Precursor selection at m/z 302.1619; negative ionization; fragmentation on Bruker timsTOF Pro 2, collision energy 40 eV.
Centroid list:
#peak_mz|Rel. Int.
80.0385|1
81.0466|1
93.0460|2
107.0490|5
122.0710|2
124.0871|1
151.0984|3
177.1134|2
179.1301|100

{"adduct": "[M-H]-", "neutral_mass": "303.1695", "precursor_ion": "C15H20N5O2-", "fragments": "179.1301 C9H15N4-", "formula": "C15H21N5O2", "rdbe": "8", "groups": "tertiary amine, urea, piperazine, furan, imidazole", "name": "4-ethyl-N-[(furan-3-yl)methyl]-3-(1H-imidazol-2-yl)piperazine-1-carboxamide", "smiles": "CCN1CCN(C(=O)NCc2ccoc2)CC1c1ncc[nH]1"}
